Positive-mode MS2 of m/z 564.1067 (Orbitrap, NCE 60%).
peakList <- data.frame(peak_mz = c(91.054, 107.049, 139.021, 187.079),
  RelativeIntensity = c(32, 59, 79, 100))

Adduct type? [M+H]+. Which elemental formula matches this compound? C25H20F7NO4S. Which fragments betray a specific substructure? 91.054 = benzyl/tropylium. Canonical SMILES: CCS(=O)(=O)c1ccc(CC(=O)Nc2ccc(-c3ccc(C(O)(C(F)(F)F)C(F)(F)F)cc3F)cc2)cc1.
